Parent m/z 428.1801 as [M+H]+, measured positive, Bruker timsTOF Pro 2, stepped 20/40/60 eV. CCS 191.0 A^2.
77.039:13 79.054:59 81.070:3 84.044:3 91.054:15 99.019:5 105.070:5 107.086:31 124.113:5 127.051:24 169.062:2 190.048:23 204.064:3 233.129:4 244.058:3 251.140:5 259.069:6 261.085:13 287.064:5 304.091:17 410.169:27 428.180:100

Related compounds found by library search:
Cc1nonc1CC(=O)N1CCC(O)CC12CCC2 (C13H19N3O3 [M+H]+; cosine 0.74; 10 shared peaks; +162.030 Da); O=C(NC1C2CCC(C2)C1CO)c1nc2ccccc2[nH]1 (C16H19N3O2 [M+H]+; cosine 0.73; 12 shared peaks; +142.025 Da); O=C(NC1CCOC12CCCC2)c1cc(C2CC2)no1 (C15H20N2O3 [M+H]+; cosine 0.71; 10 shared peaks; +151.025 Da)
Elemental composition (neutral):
C20H24F3N3O4
Neutral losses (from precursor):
H2O (water) to 410.169
Is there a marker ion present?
77.039 = phenyl
Q: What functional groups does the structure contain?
lactam, urea, benzene ring, trifluoromethyl
Resolved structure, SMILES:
O=C1C(NC(=O)NCC2CCC3(CCC3)O2)CCN1c1cccc(OC(F)(F)F)c1
Give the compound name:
3-({5-oxaspiro[3.4]octan-6-yl}methyl)-1-{2-oxo-1-[3-(trifluoromethoxy)phenyl]pyrrolidin-3-yl}urea
